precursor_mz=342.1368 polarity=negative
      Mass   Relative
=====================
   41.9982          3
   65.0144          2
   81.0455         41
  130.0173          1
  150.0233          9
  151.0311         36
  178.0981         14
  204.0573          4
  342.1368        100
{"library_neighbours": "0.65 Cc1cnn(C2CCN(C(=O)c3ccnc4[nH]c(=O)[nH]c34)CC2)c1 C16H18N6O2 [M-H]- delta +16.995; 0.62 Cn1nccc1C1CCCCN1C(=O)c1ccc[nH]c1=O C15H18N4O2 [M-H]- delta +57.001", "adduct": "[M-H]-", "candidate_formulas": "C14H22ClF4N3 (+0.7 ppm), C17H18FN5O2 (-1.1 ppm), C16H22FNO6 (+2.8 ppm); 26 CHNOPSFCl formulas within 5 ppm", "formula": "C17H18FN5O2", "smiles": "Cn1cc(C(=O)NC2CCN(c3nc4c(F)cccc4o3)CC2)cn1", "instrument": "Orbitrap ID-X, MSn scans merged into one pseudo-MS2", "collision_energy": "NCE 20/30/40/60 merged"}
